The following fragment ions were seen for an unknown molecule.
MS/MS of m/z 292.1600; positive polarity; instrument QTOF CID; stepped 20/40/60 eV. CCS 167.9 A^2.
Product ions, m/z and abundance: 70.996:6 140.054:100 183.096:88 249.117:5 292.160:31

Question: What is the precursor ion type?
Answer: [M+H]+
Question: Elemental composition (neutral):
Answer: C14H21N5S
Question: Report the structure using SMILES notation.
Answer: CC(C)c1nc(CN(C)Cc2nnc3n2CCC3)cs1
